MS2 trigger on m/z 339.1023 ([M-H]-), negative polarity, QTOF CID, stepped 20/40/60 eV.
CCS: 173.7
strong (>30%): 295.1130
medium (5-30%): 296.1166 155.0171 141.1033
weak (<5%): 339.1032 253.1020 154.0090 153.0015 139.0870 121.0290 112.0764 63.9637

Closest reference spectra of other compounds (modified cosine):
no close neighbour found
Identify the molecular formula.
C15H20N2O5S
Major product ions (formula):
295.1130 C14H19N2O3S-; 155.0171 C7H7O2S-; 141.1033 C7H13N2O-
Propose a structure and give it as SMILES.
O=C(O)CC(=O)NC1CCN(S(=O)(=O)Cc2ccccc2)CC1
